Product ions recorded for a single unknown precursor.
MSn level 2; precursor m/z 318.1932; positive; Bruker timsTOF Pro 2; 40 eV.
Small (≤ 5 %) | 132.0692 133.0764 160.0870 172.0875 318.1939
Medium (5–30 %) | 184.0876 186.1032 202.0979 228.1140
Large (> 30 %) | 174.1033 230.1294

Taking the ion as [M+H]+, the neutral mass is 318.1932 - 1.0073 = 317.1859 Da.
Against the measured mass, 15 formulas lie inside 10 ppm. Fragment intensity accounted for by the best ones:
C16H23N5O2 +2.4 ppm, 100%
C11H21F2N9 -9.1 ppm, 66%
C13H24F5N3 -9.8 ppm, 58%
With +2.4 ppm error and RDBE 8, C16H23N5O2 fits the fragments better than the alternatives.
The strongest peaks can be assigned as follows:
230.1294 C13H16N3O+, loss of C3H8N2O
228.1140 C13H14N3O+, loss of C3H10N2O
202.0979 C11H12N3O+, loss of C5H12N2O
186.1032 C11H12N3+, loss of C5H12N2O2
184.0876 C11H10N3+, loss of C5H14N2O2
174.1033 C10H12N3+, loss of C6H12N2O2
172.0875 C10H10N3+, loss of C6H14N2O2
The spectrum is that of 2-[methyl({[4-(1-methyl-1H-1,3-benzodiazol-2-yl)morpholin-2-yl]methyl})amino]acetamide, C16H23N5O2, SMILES CN(CC(N)=O)CC1CN(c2nc3ccccc3n2C)CCO1.
